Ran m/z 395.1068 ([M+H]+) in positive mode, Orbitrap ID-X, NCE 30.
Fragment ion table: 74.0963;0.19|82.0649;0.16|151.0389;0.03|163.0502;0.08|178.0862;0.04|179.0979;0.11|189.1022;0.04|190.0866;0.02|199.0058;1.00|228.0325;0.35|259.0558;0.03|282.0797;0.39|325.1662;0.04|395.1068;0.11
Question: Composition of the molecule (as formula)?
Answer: C18H19FN2O5S
Question: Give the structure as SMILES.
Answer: O=S(=O)(c1ccc2c(c1)OCCO2)N1CCC(COc2ccc(F)cn2)C1
